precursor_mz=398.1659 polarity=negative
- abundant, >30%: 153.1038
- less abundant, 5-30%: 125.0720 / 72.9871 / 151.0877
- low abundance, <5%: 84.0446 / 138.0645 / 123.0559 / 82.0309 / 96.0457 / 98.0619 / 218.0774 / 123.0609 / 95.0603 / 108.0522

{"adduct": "[M-H]-", "formula": "C20H25N5O2S", "fragments": "153.1038 C8H13N2O-, 151.0877 C8H11N2O-, 125.0720 C6H9N2O-, 123.0559 C6H7N2O-, 84.0446 C4H6NO-", "smiles": "CC(C)(c1ccccc1)c1nnc(NC(=O)N2CCCC2C(=O)NC2CC2)s1", "instrument": "Bruker timsTOF Pro 2", "collision_energy": "60 eV", "ccs": "204.9"}
